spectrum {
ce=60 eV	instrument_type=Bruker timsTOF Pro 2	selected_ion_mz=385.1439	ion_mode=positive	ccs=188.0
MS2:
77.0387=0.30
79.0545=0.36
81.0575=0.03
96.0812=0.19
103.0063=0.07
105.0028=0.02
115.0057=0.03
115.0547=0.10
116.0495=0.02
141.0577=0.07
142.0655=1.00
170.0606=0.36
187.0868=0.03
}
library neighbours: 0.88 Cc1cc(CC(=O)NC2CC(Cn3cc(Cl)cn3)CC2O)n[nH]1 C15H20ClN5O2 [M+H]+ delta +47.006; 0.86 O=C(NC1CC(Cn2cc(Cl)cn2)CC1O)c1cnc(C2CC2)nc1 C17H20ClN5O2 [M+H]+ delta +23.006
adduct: [M+H]+
formula: C20H21ClN4O2
fragments: 170.0606 C11H8NO+; 142.0655 C10H8N+; 79.0545 C6H7+
diagnostic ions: 77.0387 = phenyl
smiles: O=C(Cc1ccc2cccnc2c1)NC1CC(Cn2cc(Cl)cn2)CC1O
